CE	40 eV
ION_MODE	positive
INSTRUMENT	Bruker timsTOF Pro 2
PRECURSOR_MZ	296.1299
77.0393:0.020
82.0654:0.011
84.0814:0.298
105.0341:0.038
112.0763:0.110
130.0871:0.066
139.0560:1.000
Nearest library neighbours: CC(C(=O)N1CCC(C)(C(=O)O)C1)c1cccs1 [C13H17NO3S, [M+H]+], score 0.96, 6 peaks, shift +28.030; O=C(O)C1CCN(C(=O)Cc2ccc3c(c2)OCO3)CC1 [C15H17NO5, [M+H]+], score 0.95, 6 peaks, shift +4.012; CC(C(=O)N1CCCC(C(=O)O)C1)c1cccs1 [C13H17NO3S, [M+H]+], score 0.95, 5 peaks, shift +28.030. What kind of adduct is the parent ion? [M+H]+. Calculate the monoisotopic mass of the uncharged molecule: 295.1220. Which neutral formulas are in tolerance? C15H18FNO4 (+2.2 ppm), C11H23ClN3O2P (+3.3 ppm), C16H19F2NS (+6.8 ppm); 26 CHNOPSFCl formulas within 10 ppm. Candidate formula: C15H18FNO4. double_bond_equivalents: 7. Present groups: carboxylic acid; amide; methoxy; benzene ring; pyrrolidine; aryl fluoride. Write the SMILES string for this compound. COc1ccc(CC(=O)N2CCC(C)(C(=O)O)C2)cc1F.
